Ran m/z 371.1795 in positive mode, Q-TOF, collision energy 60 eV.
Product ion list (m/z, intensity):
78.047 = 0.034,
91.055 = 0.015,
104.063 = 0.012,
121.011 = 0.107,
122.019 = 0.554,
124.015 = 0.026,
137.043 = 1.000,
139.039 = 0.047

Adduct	[M+H]+
Neutral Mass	370.1715
Precursor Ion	C21H27N2O2S+
Fragments	137.043 C8H9S+; 122.019 C7H6S+; 121.011 C7H5S+; 78.047 C6H6+
Formula	C21H26N2O2S
Rdbe	10
Groups	amide; methoxy; tertiary amine; thioether; benzene ring
Smiles	COc1ccc2c(c1)CCCN2C(=O)CN(C)Cc1ccc(SC)cc1
